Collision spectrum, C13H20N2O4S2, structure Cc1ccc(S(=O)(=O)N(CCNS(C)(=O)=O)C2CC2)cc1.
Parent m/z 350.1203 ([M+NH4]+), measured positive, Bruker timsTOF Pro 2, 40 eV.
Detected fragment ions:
strong (>30%): 91.0545 97.0760
medium (5-30%): 177.0699 122.0273 139.0205 82.0648 98.0853 146.1019 178.0800 69.0465 84.0797
CCS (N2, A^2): 255.3
